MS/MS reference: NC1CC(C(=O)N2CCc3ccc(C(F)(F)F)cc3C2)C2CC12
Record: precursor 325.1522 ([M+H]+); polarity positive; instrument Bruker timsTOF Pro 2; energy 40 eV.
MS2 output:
228.064 100 C11H9F3NO+
185.058 46 C10H8F3+
210.053 44 C11H7F3N+
165.052 14
208.057 8 C11H8F2NO+
200.069 7 C10H9F3N+
190.047 6
202.085 3 C10H11F3N+
CCS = 179.0
